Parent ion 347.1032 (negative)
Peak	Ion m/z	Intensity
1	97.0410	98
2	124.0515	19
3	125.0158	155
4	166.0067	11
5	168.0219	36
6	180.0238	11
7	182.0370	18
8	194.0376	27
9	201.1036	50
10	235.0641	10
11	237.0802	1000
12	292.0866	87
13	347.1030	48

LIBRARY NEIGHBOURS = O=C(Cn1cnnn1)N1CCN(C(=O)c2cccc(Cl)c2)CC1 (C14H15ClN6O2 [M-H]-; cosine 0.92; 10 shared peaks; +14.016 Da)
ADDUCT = [M-H]-
NEUTRAL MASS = 348.1102
FORMULA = C15H17ClN6O2
GROUPS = amide; benzene ring; piperazine; aryl chloride
SMILES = Cc1cc(Cl)ccc1C(=O)N1CCN(C(=O)Cn2cnnn2)CC1
NAME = 1-[4-(4-chloro-2-methylbenzoyl)piperazin-1-yl]-2-(1H-1,2,3,4-tetrazol-1-yl)ethan-1-one
INSTRUMENT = Bruker timsTOF Pro 2
COLLISION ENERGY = 20/40/60 eV combined
CCS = 189.9
